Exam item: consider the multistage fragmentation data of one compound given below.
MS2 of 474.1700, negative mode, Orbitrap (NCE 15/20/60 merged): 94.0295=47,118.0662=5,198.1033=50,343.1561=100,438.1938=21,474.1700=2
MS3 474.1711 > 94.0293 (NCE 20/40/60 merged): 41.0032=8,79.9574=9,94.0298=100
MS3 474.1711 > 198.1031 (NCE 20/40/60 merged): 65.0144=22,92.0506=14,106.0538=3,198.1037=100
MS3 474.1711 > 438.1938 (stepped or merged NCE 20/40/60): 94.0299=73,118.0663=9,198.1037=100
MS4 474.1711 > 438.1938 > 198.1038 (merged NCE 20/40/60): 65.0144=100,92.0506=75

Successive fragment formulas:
C26H25ClN5O2- -(C21H21ClN4O)-> C5H4NO-
C26H25ClN5O2- -(C14H13ClN2O2)-> C12H12N3-
C26H25ClN5O2- -(ClH)-> C26H24N5O2- -(C14H12N2O2)-> C12H12N3-
ADDUCT	[M+Cl]-
FORMULA	C26H25N5O2
SMILES	O=C(Nc1cc(C2CC2)nn1-c1ccccc1)NC(Cn1ccccc1=O)c1ccccc1
